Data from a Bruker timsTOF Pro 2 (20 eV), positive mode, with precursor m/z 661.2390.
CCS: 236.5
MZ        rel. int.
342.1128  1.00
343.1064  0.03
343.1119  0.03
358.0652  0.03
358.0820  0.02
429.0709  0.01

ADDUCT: [2M+Na]+
NEUTRAL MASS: 319.1242
FORMULA: C17H21NO3S
